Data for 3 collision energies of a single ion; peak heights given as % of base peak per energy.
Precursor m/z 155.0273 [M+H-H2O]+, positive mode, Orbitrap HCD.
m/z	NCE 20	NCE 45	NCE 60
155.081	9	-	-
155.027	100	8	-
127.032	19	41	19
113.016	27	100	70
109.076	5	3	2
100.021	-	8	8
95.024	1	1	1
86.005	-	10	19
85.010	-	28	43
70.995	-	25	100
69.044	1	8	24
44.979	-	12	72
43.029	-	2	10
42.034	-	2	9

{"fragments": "127.032 C5H7N2S+, 113.016 C4H5N2S+, 86.005 C3H4NS+", "formula": "C6H8N2O2S", "smiles": "Nc1nc(CCC(=O)O)cs1", "name": "3-(2-amino-1,3-thiazol-4-yl)propanoic acid"}
